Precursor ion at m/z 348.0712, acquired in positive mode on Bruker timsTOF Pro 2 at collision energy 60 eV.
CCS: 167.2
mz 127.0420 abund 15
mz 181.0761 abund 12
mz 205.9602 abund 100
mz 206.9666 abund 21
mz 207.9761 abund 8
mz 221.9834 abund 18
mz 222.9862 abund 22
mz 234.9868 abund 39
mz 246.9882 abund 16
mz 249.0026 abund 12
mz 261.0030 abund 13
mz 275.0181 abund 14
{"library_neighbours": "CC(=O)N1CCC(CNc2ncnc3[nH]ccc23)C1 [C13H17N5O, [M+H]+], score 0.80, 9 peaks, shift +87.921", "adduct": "[M+H]+", "formula": "C16H18BrN3O", "fragments": "246.9882 C11H8BrN2+; 234.9868 C10H8BrN2+; 222.9862 C9H8BrN2+; 205.9602 C9H5BrN+; 127.0420 C9H5N+", "rdbe": "9", "smiles": "NC(=O)CC1CCCN(c2ccc3cccc(Br)c3n2)C1"}
